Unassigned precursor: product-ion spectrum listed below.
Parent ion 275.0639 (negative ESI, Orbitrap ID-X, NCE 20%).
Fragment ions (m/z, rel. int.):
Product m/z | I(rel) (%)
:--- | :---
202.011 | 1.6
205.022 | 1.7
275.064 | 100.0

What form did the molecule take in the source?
[M-H]-
Which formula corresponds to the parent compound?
C11H11F3N2O3
Compound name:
flutamide
Q: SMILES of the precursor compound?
CC(C)C(=O)Nc1ccc([N+](=O)[O-])c(C(F)(F)F)c1
